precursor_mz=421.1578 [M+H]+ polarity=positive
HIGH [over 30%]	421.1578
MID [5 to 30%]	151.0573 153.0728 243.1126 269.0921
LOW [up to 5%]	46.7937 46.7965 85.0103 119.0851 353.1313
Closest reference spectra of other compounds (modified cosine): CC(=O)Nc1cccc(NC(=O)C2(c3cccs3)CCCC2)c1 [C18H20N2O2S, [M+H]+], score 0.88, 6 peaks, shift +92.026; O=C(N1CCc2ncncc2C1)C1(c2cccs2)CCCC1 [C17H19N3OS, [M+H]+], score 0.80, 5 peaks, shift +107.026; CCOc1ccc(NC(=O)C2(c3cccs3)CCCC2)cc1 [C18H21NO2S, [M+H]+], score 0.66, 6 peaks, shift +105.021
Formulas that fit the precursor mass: C24H24N2O3S (-0.6 ppm), C22H26FO5P (+0.8 ppm), C13H29FN4O6S2 (-1.7 ppm), C21H22F6O2 (-4.5 ppm), C15H23F2N6O4P (+4.5 ppm); 93 CHNOPSFCl formulas within 5 ppm
Elemental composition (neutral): C24H24N2O3S
What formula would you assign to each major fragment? 269.0921 C15H13N2O3+, 243.1126 C14H15N2O2+, 153.0728 C9H13S+, 151.0573 C9H11S+
Structure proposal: O=C(c1ccco1)N1CCc2ccc(NC(=O)C3(c4cccs4)CCCC3)cc2C1
Instrument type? Orbitrap ID-X
CE: 20% (normalized)
